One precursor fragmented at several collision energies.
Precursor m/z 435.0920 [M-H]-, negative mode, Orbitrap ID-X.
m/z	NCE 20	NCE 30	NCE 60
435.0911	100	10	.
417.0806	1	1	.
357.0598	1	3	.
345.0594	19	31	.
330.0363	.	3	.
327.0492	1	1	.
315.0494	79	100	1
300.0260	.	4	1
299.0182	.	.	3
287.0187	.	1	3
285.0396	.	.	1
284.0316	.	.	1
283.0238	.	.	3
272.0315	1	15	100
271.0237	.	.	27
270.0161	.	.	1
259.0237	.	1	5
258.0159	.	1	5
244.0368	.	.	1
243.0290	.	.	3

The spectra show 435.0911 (C20H19O11-) as the strongest signal at low energy, with 272.0315 (C14H8O6-) taking its place at high energy.
Elemental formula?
C20H20O11
Superclass/class:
Organoheterocyclic compounds > Benzopyrans > 1-benzopyrans
2D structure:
COc1c(O)ccc2c(=O)c3c(O)c(C4OC(CO)C(O)C(O)C4O)c(O)cc3oc12
What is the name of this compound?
Irisxanthone
